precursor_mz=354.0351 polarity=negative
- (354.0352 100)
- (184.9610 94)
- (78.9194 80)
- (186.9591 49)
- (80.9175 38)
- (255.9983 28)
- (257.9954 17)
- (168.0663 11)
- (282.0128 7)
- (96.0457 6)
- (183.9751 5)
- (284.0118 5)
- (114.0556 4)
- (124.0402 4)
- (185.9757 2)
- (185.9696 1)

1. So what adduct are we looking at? [M-H]-
2. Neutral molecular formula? C15H18BrNO4
3. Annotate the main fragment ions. 282.0128 C12H13BrNO2-; 255.9983 C10H11BrNO2-; 184.9610 C7H6BrO-; 168.0663 C8H10NO3-; 124.0402 C6H6NO2-; 114.0556 C5H8NO2-; 96.0457 C5H6NO-; 78.9194 Br-
4. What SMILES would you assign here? Cc1ccc(OC(C)C(=O)NC2CC(C(=O)O)C2)c(Br)c1
5. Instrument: Bruker timsTOF Pro 2
6. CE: 20/40/60 eV combined
7. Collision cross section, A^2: 176.5
